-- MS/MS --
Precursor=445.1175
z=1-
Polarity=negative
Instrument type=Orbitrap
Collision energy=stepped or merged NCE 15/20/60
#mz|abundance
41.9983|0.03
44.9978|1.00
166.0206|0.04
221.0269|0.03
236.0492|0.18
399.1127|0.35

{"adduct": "[M+HCOO]-", "formula": "C19H20N4O4S", "fragments": "399.1127 C19H19N4O4S-, 236.0492 C10H10N3O2S-, 166.0206 C7H6N2OS-, 41.9983 CNO-", "smiles": "COc1cccc(CNC(=O)Cn2ncc3c(c2=O)N(C2CC2)C(=O)CS3)c1"}
